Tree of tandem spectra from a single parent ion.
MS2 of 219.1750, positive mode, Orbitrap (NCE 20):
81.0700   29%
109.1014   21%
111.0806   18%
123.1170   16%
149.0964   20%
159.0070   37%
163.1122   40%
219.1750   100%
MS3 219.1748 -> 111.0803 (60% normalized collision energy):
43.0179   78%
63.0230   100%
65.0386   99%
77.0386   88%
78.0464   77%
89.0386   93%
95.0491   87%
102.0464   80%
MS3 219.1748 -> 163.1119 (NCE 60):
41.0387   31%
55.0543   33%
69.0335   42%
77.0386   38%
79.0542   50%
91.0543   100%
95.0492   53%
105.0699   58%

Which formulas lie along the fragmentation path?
C15H23O+ -(C8H12)-> C7H11O+
C15H23O+ -(C4H8)-> C11H15O+
ADDUCT: [M+H]+
FORMULA: C15H22O
SMILES: C1C(C(=C)C)CCC2=CC(=O)CC(C)C12C
NAME: Nootkatone
REPORTED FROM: Cyperus rotundus, Citrus maxima, among others
